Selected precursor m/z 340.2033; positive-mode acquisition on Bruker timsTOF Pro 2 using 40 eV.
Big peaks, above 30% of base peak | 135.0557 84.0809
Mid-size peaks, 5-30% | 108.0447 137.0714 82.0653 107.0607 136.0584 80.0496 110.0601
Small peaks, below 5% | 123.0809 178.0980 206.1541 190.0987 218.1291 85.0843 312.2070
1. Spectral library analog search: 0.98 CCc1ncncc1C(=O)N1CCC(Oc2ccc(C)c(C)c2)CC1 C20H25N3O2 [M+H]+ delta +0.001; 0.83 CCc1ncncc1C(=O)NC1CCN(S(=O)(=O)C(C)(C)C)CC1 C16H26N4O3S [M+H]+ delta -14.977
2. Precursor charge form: [M+H]+
3. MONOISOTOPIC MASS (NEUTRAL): 339.1947
4. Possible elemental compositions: C14H27F2N3O4 (-2.8 ppm), C20H25N3O2 (+4.0 ppm), C13H30FN5S2 (+9.9 ppm); 27 CHNOPSFCl formulas within 10 ppm
5. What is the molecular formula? C20H25N3O2
6. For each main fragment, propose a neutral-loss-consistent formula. 137.0714 C7H9N2O+; 135.0557 C7H7N2O+; 108.0447 C6H6NO+; 84.0809 C5H10N+; 82.0653 C5H8N+
7. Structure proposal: O=C(c1cncnc1CC)N1CCC(Oc2cc(C)ccc2C)CC1
